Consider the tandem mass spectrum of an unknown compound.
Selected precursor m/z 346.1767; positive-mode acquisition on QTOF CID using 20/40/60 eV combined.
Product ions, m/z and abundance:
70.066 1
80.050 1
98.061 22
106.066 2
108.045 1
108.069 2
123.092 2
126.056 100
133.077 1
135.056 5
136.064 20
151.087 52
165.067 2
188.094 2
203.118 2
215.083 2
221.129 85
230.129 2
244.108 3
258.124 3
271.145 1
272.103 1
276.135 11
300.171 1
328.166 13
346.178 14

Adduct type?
[M+H]+
Proposed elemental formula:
C18H23N3O4
Which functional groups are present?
amide; lactam; benzene ring
In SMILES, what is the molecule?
CN1C(=O)C(C)(C)COc2ccc(NC(=O)CC3CCNC3=O)cc21
So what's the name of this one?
2-(2-oxopyrrolidin-3-yl)-N-(3,3,5-trimethyl-4-oxo-2,3,4,5-tetrahydro-1,5-benzoxazepin-7-yl)acetamide
